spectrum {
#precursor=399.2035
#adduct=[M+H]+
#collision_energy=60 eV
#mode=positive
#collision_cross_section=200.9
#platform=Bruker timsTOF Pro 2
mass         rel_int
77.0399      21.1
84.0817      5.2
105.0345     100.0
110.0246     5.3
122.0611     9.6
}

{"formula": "C21H26N4O4", "fragments": "122.0611 C7H8NO+; 105.0345 C7H5O+; 77.0399 C6H5+", "diagnostic_ions": "105.0345 = benzoyl, 84.0817 = tetrahydropyridinium (piperidine type), 77.0399 = phenyl", "smiles": "Cc1cc(C(=O)NC2CCN(C(=O)CC(C)NC(=O)c3ccccc3)CC2)no1", "name": "5-methyl-N-{1-[3-(phenylformamido)butanoyl]piperidin-4-yl}-1,2-oxazole-3-carboxamide"}
